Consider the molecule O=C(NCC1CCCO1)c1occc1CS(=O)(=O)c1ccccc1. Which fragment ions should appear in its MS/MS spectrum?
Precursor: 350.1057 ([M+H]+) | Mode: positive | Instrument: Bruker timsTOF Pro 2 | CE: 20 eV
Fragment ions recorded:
   mass/charge        rel_int          label
--------------------------------------------
        81.034             60         C5H5O+
        85.065             81         C5H9O+
        97.029             32        C5H5O2+
       109.029             50        C6H5O2+
       125.006             20        C6H5OS+
       126.056             22       C6H8NO2+
       128.071             61      C6H10NO2+
       185.060             35
       208.097            575     C11H14NO3+
       223.043             40     C11H11O3S+
       224.092             49
       249.022            140      C12H9O4S+
       266.048             88    C12H12NO4S+
       332.096             42    C17H18NO4S+
       350.106           1000    C17H20NO5S+
